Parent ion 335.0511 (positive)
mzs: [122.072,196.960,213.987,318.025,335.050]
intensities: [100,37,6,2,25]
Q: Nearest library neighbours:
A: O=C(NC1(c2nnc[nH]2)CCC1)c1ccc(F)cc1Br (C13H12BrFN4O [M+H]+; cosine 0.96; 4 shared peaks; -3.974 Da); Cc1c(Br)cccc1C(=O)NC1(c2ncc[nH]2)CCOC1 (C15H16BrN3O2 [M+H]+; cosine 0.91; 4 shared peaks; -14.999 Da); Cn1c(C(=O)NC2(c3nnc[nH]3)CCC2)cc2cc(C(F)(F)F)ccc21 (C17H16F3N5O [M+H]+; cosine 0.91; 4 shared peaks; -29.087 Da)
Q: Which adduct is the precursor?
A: [M+H]+
Q: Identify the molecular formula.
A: C14H15BrN4O
Q: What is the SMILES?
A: Cc1ccc(C(=O)NC2(c3nnc[nH]3)CCC2)cc1Br
Q: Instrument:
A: Bruker timsTOF Pro 2
Q: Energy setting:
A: 20 eV
Q: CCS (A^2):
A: 172.7
